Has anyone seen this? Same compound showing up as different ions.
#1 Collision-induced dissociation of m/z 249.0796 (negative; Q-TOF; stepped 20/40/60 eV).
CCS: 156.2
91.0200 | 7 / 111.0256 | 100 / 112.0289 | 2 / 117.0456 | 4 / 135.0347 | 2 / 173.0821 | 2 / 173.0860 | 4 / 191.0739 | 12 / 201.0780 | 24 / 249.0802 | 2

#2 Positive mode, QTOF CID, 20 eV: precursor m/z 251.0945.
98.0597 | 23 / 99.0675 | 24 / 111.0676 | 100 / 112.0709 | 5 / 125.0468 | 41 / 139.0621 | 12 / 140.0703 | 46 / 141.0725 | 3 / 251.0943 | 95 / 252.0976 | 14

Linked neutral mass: 250.0869 from 249.0796 as [M-H]-, 250.0872 from 251.0945 as [M+H]+
1. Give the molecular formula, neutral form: C11H11FN4O2
2. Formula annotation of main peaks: from the [M+H]+ precursor, 99.0675 C3H7N4+
3. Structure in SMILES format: Cn1cnnc1NC(=O)COc1ccccc1F
